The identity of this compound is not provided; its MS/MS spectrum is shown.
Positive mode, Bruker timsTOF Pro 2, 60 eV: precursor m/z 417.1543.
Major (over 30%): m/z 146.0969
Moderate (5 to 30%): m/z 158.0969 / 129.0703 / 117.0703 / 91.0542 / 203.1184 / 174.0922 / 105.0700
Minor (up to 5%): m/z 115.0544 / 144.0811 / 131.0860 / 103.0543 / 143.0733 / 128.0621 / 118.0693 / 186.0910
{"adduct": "[M+H]+", "formula": "C21H19F3N4O2", "smiles": "NC(=O)C1(c2ccccc2)CCN(Cc2nc(-c3ccc(C(F)(F)F)cc3)no2)C1"}
